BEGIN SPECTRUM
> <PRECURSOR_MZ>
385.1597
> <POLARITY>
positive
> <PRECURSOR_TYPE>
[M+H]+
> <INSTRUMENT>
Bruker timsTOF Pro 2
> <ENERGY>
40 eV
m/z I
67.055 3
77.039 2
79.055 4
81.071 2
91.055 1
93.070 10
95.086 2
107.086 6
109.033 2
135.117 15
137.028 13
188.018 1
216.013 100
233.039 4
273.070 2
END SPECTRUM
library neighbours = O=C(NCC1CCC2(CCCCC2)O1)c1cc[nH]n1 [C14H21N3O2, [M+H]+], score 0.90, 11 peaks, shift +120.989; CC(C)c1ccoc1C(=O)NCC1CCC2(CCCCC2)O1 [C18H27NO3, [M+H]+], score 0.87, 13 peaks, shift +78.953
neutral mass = 384.1519
candidate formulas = C18H25FN2O4S (+1.3 ppm), C12H26FN6O3PS (+4.0 ppm), C19H26FO5P (+5.8 ppm); 112 CHNOPSFCl formulas within 10 ppm
formula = C18H25FN2O4S
rdbe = 7
smiles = CS(=O)(=O)Nc1cc(C(=O)NCC2CCC3(CCCCC3)O2)ccc1F
